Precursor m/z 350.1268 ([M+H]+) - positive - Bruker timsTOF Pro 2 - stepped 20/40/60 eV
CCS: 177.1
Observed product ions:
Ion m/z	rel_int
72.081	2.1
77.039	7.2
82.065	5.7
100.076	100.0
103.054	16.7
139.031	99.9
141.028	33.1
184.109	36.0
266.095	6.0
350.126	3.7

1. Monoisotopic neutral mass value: 349.1193
2. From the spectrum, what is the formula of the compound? C17H20ClN3O3
3. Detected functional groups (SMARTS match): amide; benzene ring; morpholine; aryl chloride
4. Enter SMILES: Cc1noc(C2C(C)OCCN2C(=O)Cc2cccc(C)c2Cl)n1
